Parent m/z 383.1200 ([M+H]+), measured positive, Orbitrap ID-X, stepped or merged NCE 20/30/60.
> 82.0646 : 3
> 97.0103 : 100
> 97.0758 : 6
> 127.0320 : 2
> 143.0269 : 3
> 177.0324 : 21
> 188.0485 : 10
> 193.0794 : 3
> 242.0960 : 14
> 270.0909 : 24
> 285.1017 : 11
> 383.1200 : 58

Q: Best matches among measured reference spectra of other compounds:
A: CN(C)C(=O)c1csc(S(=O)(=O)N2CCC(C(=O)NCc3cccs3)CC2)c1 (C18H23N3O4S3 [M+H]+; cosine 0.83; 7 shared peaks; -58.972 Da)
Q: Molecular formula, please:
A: C16H22N4O3S2
Q: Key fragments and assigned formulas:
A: 285.1017 C11H17N4O3S+, 270.0909 C11H16N3O3S+, 242.0960 C10H16N3O2S+, 188.0485 C6H10N3O2S+, 97.0758 C5H9N2+, 97.0103 C5H5S+, 82.0646 C5H8N+
Q: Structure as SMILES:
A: CCn1cnc(S(=O)(=O)N2CCC(C(=O)NCc3cccs3)CC2)c1
Q: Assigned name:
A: 1-[(1-ETHYL-1H-IMIDAZOL-4-YL)SULFONYL]-N-[(THIOPHEN-2-YL)METHYL]PIPERIDINE-4-CARBOXAMIDE
